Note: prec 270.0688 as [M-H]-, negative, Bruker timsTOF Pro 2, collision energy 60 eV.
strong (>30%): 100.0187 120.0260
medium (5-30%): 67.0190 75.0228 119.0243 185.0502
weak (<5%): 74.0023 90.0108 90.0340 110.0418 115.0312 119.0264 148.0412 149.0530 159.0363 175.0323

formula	C14H10FN3O2
groups	amide; benzene ring; furan; pyrazole; aryl fluoride
smiles	O=C(Nc1cnn(-c2ccccc2F)c1)c1ccoc1
